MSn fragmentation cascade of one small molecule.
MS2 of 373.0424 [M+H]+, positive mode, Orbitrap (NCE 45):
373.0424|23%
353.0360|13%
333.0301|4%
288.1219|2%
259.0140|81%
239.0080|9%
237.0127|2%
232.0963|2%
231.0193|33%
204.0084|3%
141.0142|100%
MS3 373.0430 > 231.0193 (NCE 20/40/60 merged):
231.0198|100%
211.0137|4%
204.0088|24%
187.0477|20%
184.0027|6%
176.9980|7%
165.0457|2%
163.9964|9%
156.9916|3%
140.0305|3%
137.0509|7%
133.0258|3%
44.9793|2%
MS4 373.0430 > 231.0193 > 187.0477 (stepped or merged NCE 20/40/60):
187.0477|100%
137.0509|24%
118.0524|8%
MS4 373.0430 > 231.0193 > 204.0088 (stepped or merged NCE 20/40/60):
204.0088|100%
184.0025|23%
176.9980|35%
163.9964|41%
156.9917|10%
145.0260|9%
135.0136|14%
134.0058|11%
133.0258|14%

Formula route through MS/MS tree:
C16H10F5N2OS+ -(C7H4F2O)-> C9H6F3N2S+ -(CS)-> C8H6F3N2+
C16H10F5N2OS+ -(C7H4F2O)-> C9H6F3N2S+ -(CHN)-> C8H5F3NS+
1. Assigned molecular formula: C16H9F5N2OS
2. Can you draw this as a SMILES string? Cc1cc(C(F)(F)F)nc2sc(C(=O)c3ccc(F)cc3F)c(N)c12
